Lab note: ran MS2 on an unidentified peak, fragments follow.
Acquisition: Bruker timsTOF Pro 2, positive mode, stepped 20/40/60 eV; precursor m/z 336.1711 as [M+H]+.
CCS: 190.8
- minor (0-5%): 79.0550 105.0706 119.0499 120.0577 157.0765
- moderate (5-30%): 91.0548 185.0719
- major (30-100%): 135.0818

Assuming [M+H]+, subtracting the adduct gives 336.1711 - 1.0073 = 335.1638 Da for the neutral.
Elemental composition C20H21N3O2 (+1.3 ppm, RDBE 12), picked from 37 formulas within 10 ppm.
Formulas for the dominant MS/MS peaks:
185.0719 C11H9N2O+, loss of C9H13NO
135.0818 C9H11O+, loss of C11H11N3O
91.0548 C7H7+, loss of C13H15N3O2; benzyl/tropylium
Q: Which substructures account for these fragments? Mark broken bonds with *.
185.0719 *C(=O)c1ccc(-n2cc(C)cn2)cc1
135.0818 *Cc1ccc(OC)c(C)c1
91.0548 *c1ccc(*)c(C)c1
Match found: C20H21N3O2 / COc1ccc(CNC(=O)c2ccc(-n3cc(C)cn3)cc2)cc1C
